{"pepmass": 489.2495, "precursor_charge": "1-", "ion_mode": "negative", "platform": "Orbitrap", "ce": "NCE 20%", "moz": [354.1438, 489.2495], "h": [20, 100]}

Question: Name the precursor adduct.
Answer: [M-H]-
Question: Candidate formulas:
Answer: C25H40F2O5S (+0.7 ppm), C20H35F5N4O4 (-2.2 ppm), C28H34N4O4 (-2.5 ppm), C21H34ClF3N8 (+4.2 ppm), C22H40Cl2N6O2 (-4.5 ppm); 92 CHNOPSFCl formulas within 5 ppm
Question: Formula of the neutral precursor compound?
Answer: C28H34N4O4
Question: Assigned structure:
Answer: CC(C)c1ccc(NC(=O)CN2C(=O)C3CCCCN3c3ccc(C(=O)N4CCOCC4)cc32)cc1
